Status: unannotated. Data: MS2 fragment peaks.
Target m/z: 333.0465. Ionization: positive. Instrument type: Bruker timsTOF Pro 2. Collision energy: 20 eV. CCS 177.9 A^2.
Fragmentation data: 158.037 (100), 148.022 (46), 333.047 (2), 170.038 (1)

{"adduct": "[M+H]+", "formula": "C16H13ClN2O2S", "name": "N-(2-chloro-5-methoxyphenyl)-2-[(4-cyanophenyl)sulfanyl]acetamide", "smiles": "COc1ccc(Cl)c(NC(=O)CSc2ccc(C#N)cc2)c1"}
